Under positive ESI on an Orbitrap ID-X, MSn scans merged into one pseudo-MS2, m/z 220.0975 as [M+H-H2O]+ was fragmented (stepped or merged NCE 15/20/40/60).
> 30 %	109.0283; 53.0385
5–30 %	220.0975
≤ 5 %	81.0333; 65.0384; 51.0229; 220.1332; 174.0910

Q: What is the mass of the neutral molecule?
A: 237.1001
Q: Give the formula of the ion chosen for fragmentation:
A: C12H14NO3+
Q: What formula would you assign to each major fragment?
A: 109.0283 C6H5O2+, 81.0333 C5H5O+, 53.0385 C4H5+
Q: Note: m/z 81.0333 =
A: C5H5O+
Q: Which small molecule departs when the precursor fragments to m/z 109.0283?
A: C6H9NO
Q: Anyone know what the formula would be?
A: C12H15NO4
Q: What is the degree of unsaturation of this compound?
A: 6
Q: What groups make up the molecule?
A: carboxylic acid; amide; furan
Q: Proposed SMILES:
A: Cc1ccoc1C(=O)NC1CCC(C(=O)O)C1
